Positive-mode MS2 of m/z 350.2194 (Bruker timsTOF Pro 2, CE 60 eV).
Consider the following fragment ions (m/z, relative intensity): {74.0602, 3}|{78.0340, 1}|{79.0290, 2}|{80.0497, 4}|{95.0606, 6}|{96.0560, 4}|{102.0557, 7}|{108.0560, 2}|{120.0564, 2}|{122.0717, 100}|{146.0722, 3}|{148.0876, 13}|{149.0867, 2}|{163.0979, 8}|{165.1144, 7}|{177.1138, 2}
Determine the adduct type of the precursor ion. [M+H]+. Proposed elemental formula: C17H27N5O3. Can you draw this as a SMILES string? COC(=O)CN(CC(=O)N1CCN(c2ncccn2)CC1)C(C)(C)C.
